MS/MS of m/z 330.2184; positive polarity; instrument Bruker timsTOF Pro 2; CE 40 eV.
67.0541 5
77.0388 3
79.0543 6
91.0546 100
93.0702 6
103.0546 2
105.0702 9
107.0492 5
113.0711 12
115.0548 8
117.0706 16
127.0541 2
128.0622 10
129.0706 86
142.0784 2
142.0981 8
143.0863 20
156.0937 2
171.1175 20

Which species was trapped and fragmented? [M+H]+. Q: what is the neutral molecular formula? C19H27N3O2. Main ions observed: 171.1175 C13H15+; 143.0863 C11H11+; 129.0706 C10H9+; 128.0622 C10H8+; 117.0706 C9H9+; 113.0711 C5H9N2O+; 105.0702 C8H9+; 91.0546 C7H7+. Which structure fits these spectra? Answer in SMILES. CC(C)c1noc(CNC(c2ccccc2)C2(CO)CCCC2)n1.
